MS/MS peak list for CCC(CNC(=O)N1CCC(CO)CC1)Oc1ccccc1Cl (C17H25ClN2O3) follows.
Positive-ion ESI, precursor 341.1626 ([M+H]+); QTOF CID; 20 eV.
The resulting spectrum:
HIGH [30-100%] at m/z 116.108 [C6H14NO+]; 142.087 [C7H12NO2+]; 213.160 [C11H21N2O2+]; 341.163 [C17H26ClN2O3+].
LOW [0-5%] at m/z 98.096 [C6H12N+]; 99.081 [C6H11O+]; 200.085 [C10H15ClNO+].
